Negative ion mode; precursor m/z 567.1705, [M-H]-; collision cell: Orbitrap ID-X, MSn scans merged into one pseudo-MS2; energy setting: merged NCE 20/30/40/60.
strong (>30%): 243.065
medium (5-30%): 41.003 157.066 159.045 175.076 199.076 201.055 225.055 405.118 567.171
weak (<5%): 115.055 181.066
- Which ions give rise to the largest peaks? 405.118 C20H21O9-, 243.065 C14H11O4-, 225.055 C14H9O3-, 201.055 C12H9O3-, 199.076 C13H11O2-, 181.066 C13H9O-, 159.045 C10H7O2-, 41.003 C2HO-
- State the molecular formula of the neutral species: C26H32O14
- Substructure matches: phenol; alcohol; glycoside; benzene ring
- What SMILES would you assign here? OCC1OC(Oc2cc(O)cc(C=Cc3ccc(OC4OC(CO)C(O)C(O)C4O)cc3O)c2)C(O)C(O)C1O
- Putative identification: Mulberroside A
- Taxa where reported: Morus alba, Morus nigra, Morus lhou
